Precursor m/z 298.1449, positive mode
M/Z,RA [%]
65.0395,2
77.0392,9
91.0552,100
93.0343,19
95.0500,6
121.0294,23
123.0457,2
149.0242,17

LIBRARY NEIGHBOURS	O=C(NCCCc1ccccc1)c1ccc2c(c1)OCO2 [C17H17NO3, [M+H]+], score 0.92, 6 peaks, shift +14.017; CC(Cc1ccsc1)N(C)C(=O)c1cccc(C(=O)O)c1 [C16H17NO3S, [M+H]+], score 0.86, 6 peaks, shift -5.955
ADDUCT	[M+H]+
CANDIDATE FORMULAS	C12H25Cl2N3O (+0.5 ppm), C18H19NO3 (+3.8 ppm), C9H24N5O2PS (-4.1 ppm), C15H23NO3S (-7.5 ppm), C13H19F4NO2 (+8.2 ppm); 25 CHNOPSFCl formulas within 10 ppm
FORMULA	C18H19NO3
FRAGMENTS	121.0294 C7H5O2+, 93.0343 C6H5O+, 91.0552 C7H7+
SMILES	CC(CCc1ccccc1)NC(=O)c1ccc2c(c1)OCO2
INSTRUMENT	Bruker timsTOF Pro 2
COLLISION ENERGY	60 eV
CCS	165.8
